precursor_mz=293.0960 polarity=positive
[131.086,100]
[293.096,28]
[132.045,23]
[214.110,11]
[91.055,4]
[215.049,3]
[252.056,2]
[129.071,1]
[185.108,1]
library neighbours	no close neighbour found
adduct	[M+H]+
formula	C14H16N2O3S
groups	sulfone, benzene ring
smiles	CS(=O)(=O)Cc1noc(C(c2ccccc2)C2CC2)n1
instrument	Bruker timsTOF Pro 2
collision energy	20 eV
ccs	164.1
